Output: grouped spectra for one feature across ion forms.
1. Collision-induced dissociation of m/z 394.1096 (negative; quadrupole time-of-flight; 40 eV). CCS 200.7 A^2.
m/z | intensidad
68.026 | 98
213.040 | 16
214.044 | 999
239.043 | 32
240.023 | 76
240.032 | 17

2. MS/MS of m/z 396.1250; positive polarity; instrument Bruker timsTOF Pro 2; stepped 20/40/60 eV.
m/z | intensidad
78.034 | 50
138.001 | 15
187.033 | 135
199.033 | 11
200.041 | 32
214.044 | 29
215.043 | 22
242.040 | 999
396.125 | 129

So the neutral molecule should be 395.1169 from 394.1096 as [M-H]-; 395.1177 from 396.1250 as [M+H]+.
- Formula: C18H17N7O2S
- Major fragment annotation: from the [M-H]- precursor, 240.023 C12H6N3OS-; 214.044 C11H8N3S-; 68.026 C2H2N3-
- Can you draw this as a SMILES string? O=C(Nc1c(-c2cccs2)nc2ccccn12)NC1COCC1n1ccnn1
